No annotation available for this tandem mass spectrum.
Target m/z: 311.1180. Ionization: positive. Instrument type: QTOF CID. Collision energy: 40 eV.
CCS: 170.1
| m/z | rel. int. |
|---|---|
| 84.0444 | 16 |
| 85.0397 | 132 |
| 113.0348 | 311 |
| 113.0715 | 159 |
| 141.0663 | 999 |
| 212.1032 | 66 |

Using [M+H]+, the arithmetic 311.1180 - 1.0073 gives 310.1107 Da for M.
Filtering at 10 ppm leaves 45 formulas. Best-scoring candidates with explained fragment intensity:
C11H12F2N8O +1.6 ppm, 100%
C8H13F3N8O2 -2.0 ppm, 100%
C13H18N4O3S +2.5 ppm, 100%
C10H16F2N4O5 +6.0 ppm, 100%
C15H16F2N2O3 -7.0 ppm, 100%
Candidates C13H18N4O3S and C11H12F2N8O explain the spectrum equally; C13H18N4O3S is correct (+2.5 ppm, RDBE 7).
Formulas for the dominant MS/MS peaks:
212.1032 C9H14N3O3+, loss of C4H5NS
141.0663 C6H9N2O2+, loss of C7H10N2OS
113.0715 C5H9N2O+, loss of C8H10N2O2S
113.0348 C4H5N2O2+, loss of C9H14N2OS
85.0397 C3H5N2O+, loss of C10H14N2O2S
Product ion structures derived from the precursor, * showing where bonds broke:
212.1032 *CN(CCCN1C(=O)CNC1=O)CCO*
141.0663 *CCCN1C(=O)CNC1=O
113.0348 *CN1C(=O)CNC1=O
Solution: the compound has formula C13H18N4O3S and SMILES O=C1CNC(=O)N1CCCN1CCOC(c2nccs2)C1.
